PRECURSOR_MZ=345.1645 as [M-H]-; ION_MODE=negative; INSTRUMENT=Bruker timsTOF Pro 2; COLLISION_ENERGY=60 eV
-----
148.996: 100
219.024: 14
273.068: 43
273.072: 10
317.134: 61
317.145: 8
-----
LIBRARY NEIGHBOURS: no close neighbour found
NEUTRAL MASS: 346.1715
FORMULA: C19H26N2O2S
FRAGMENTS: 317.134 C17H21N2O2S-; 219.024 C10H7N2O2S-; 148.996 C7H3NOS-
GROUPS: amide, lactam, thioether, benzene ring
SMILES: CCCC1CCCN(C(=O)c2ccc3c(c2)NC(=O)CCS3)CC1
NAME: 7-(4-propylazepane-1-carbonyl)-2,3,4,5-tetrahydro-1,5-benzothiazepin-4-one
